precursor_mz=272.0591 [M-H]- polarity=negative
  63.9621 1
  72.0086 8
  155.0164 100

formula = C11H15NO5S
fragments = 72.0086 C2H2NO2-
groups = carboxylic acid; alcohol; sulfonamide; benzene ring
smiles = Cc1ccc(S(=O)(=O)NC(C(=O)O)C(C)O)cc1
instrument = Orbitrap ID-X
collision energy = NCE 30%
